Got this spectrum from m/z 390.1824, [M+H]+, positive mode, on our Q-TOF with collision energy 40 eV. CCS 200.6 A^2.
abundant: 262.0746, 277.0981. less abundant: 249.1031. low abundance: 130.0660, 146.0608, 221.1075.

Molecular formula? C23H23N3O3. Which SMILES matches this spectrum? COc1ccccc1-c1nn(-c2ccccc2)cc1C(=O)N1CC(O)(C2CC2)C1.
